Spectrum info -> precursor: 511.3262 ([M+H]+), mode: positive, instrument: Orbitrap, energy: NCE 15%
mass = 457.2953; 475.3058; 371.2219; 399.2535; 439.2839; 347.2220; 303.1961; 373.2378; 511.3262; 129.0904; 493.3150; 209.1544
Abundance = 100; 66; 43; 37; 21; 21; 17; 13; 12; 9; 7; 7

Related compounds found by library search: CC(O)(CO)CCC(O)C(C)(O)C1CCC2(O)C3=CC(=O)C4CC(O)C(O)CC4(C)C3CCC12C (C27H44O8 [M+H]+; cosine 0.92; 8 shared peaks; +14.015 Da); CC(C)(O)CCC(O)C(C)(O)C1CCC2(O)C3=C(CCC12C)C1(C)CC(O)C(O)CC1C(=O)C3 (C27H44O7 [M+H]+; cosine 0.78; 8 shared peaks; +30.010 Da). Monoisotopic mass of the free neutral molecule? 510.3193. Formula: C28H46O8. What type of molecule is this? Lipids and lipid-like molecules > Steroids and steroid derivatives > Bile acids, alcohols and derivatives. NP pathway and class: Terpenoids / Steroids / Ecdysteroids. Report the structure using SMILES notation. C1C(O)C(O)CC2(C)C1C(=O)C=C1C2CCC2(C)C(C(C)(O)C(O)CC(C)C(C)(O)CO)CCC12O.
